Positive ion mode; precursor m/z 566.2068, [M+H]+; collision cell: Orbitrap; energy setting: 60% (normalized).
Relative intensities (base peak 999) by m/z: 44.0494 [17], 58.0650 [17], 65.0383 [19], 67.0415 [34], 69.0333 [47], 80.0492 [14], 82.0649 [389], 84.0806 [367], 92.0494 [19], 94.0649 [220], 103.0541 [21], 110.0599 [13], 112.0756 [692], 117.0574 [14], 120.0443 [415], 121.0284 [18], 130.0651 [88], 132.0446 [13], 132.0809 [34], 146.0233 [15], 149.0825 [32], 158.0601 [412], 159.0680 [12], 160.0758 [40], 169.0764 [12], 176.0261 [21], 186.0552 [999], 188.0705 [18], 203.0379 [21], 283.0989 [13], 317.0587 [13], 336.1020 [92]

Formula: C31H28ClN7O2
Name: THZ1
Smiles: CN(C)CC=CC(=O)Nc1ccc(C(=O)Nc2cccc(Nc3ncc(Cl)c(-c4c[nH]c5ccccc45)n3)c2)cc1
